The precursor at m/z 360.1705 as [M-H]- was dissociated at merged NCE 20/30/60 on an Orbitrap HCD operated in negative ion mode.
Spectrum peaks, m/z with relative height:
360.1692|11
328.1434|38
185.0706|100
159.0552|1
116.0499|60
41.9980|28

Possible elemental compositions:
C17H24ClN7 (-1.1 ppm), C14H27N5O4S (-1.7 ppm), C15H28N3O5P (+3.1 ppm), C22H23N3O2 (-3.5 ppm); 28 CHNOPSFCl formulas within 5 ppm
Deduce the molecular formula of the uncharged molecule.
C22H23N3O2
What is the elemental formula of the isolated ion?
C22H22N3O2-
Main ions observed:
328.1434 C21H18N3O-; 185.0706 C11H9N2O-; 116.0499 C8H6N-; 41.9980 CNO-
Which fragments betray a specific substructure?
41.9980 = cyanate
Ontology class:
Organoheterocyclic compounds > Indoles and derivatives > Indolecarboxylic acids and derivatives
Functional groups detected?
amide; methoxy; benzene ring; indole
Give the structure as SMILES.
COCCn1c(C(=O)NCCc2c[nH]c3ccccc23)cc2ccccc21
